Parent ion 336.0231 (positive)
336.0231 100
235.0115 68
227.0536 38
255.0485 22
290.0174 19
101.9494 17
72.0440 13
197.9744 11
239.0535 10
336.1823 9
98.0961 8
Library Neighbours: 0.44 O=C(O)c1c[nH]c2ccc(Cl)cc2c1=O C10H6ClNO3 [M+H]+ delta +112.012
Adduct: [M+H]+
Neutral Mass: 335.0161
Candidate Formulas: C16H8ClF2NO3 (-0.8 ppm), C9H7F6N3O2S (-1.5 ppm), C8H15ClNO9P (-4.4 ppm); 50 CHNOPSFCl formulas within 5 ppm
Formula: C16H8ClF2NO3
Smiles: O=C(O)c1cn(-c2ccc(F)cc2)c2cc(Cl)c(F)cc2c1=O
Instrument: Orbitrap ID-X
Collision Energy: NCE 20/60 merged
